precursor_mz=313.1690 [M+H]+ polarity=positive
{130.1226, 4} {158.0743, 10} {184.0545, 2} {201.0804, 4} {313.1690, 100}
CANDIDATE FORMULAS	C13H26ClFN2O3 (+0.4 ppm), C14H24N4O2S (-0.9 ppm), C9H25ClN8S (+1.9 ppm), C14H21F5N2 (-2.5 ppm), C13H28O6S (+3.4 ppm); 14 CHNOPSFCl formulas within 5 ppm
FORMULA	C14H24N4O2S
FRAGMENTS	201.0804 C7H13N4OS+
INSTRUMENT	Orbitrap ID-X
COLLISION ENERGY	NCE 20%
